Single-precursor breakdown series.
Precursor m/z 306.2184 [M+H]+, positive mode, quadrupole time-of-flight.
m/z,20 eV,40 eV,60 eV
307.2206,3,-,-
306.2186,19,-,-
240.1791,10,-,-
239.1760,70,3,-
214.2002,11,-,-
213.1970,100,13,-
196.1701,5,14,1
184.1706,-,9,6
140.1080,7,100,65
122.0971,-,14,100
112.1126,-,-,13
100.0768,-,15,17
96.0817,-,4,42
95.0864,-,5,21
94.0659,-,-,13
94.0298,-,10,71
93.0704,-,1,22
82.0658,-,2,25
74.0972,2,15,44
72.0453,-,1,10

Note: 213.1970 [C12H25N2O+] is the top peak at low CE, replaced by 122.0971 [C8H12N+] once the energy is high.
- Anyone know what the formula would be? C17H27N3O2
- Structure, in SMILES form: C(C)N(CC)C(=O)CCC1CCN(C(=O)c2ccc[nH]2)CC1
